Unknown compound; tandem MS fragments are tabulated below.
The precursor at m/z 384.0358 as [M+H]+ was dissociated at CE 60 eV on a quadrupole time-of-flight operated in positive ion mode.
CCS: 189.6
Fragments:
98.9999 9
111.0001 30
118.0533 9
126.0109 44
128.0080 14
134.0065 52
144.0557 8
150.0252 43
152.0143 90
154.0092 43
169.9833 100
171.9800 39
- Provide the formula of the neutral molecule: C14H14ClN5O2S2
- Structure, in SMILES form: c1cccc(Cl)c1Nc1nnc(SCC(=O)NC(=O)NCC=C)s1
